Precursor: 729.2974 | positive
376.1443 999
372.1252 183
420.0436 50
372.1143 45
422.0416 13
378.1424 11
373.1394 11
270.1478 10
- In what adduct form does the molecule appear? [2M+Na]+
- What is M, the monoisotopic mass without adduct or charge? 353.1540
- What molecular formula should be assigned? C20H20FN3O2
- Instrument: Bruker timsTOF Pro 2
- Energy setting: 40 eV
- CCS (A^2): 265.7
